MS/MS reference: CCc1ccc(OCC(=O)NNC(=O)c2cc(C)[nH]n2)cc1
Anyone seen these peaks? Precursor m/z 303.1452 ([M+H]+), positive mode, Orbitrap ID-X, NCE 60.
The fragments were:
# m/z (Th)	RA	Annotation
133.076	2	C8H9N2+
127.050	100
109.039	98	C5H5N2O+
105.070	2	C8H9+
79.054	4	C6H7+
54.034	2
53.038	6
